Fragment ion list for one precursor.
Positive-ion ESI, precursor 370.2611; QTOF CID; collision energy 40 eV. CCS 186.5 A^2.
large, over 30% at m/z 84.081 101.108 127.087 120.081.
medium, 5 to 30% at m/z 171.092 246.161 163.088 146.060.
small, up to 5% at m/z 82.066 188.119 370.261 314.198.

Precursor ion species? [M+H]+. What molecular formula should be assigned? C21H31N5O. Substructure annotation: tertiary amine; urea; benzene ring; piperidine; pyrazole. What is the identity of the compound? 3-(1-tert-butylpiperidin-4-yl)-1-({4-[(1H-pyrazol-1-yl)methyl]phenyl}methyl)urea. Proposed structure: CC(C)(C)N1CCC(NC(=O)NCc2ccc(Cn3cccn3)cc2)CC1.
